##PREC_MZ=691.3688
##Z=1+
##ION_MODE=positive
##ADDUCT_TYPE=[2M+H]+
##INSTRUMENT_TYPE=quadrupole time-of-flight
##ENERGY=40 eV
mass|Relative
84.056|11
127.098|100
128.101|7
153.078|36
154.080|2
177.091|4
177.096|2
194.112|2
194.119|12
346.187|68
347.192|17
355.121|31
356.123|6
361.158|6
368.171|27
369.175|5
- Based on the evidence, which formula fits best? C17H23N5O3
- Annotate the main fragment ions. 346.187 C17H24N5O3+; 153.078 C6H9N4O+; 127.098 C5H11N4+
- Hydrogen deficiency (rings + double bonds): 9
- Annotated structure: CC(NC(=O)NCC(C)(C)c1ccc2c(c1)OCO2)c1nncn1C
